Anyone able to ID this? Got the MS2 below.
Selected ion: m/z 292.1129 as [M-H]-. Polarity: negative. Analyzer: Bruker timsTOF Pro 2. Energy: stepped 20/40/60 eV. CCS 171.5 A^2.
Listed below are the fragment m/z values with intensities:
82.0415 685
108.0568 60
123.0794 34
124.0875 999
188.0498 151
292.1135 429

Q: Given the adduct [M-H]-, what is the neutral mass? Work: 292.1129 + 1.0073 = 293.1202 Da.
Mass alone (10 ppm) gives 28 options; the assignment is C14H19N3O2S, error +1.3 ppm, RDBE 7.
Fragment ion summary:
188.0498 C6H10N3O2S-, loss of C8H8
124.0875 C6H10N3-, loss of C8H8O2S
108.0568 C5H6N3-, loss of C9H12O2S
82.0415 C3H4N3-, loss of C11H14O2S
Parts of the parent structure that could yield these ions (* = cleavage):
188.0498 *S(=O)(=O)Nc1ccnn1C(C)C
124.0875 *Nc1ccnn1C(C)C
82.0415 *Nc1ccnn1*
We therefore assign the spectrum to CC(C)n1nccc1NS(=O)(=O)CCc1ccccc1, a compound of formula C14H19N3O2S.
Isomeric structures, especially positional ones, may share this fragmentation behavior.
